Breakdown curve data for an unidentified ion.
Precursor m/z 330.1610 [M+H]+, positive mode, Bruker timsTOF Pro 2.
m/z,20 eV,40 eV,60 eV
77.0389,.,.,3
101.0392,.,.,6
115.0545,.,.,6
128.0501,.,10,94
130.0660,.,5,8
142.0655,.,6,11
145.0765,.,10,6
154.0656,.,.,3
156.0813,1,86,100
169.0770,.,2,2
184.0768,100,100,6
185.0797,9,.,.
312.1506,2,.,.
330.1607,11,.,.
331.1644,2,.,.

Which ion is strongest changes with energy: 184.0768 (C12H10NO+) at the low end, 156.0813 (C11H10N+) at the high end.
1. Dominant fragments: 184.0768 C12H10NO+, 156.0813 C11H10N+, 145.0765 C9H9N2+, 142.0655 C10H8N+, 128.0501 C9H6N+
2. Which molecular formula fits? C21H19N3O
3. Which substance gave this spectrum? N-(2-methyl-1H-indol-3-yl)-3-(quinolin-2-yl)propanamide
4. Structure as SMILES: Cc1[nH]c2ccccc2c1NC(=O)CCc1ccc2ccccc2n1
